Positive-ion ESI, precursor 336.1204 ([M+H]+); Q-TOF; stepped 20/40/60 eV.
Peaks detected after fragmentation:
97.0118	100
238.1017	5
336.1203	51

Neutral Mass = 335.1126
Precursor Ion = C16H22N3OS2+
Fragments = 238.1017 C11H16N3OS+; 97.0118 C5H5S+
Formula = C16H21N3OS2
Groups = amide; tertiary amine; piperidine; thiophene; thiazole
Name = 4-methyl-N-({1-[(thiophen-2-yl)methyl]piperidin-4-yl}methyl)-1,3-thiazole-5-carboxamide
Smiles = Cc1ncsc1C(=O)NCC1CCN(Cc2cccs2)CC1
